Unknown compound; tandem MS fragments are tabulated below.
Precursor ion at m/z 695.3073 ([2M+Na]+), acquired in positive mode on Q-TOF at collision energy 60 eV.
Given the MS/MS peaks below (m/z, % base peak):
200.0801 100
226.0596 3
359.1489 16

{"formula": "C19H20N4O2", "smiles": "N#CCCCOc1cccnc1NC(=O)NC1CCc2ccccc21", "name": "1-[3-(3-cyanopropoxy)pyridin-2-yl]-3-(2,3-dihydro-1H-inden-1-yl)urea"}
